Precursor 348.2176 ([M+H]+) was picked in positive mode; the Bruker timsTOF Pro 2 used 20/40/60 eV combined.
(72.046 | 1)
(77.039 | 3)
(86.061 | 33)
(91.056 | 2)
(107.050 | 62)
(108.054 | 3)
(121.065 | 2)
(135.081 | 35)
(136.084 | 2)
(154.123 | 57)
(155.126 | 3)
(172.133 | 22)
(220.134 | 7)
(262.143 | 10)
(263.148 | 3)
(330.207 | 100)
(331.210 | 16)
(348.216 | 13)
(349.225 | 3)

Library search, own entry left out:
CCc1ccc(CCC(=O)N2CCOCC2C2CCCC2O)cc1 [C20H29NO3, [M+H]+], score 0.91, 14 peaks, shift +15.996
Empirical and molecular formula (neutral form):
C20H29NO4
Annotated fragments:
330.207 C20H28NO3+; 154.123 C9H16NO+; 135.081 C9H11O+; 107.050 C7H7O+; 86.061 C4H8NO+
Propose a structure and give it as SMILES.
CCOc1ccc(CCC(=O)N2CCOCC2C2CCCC2O)cc1
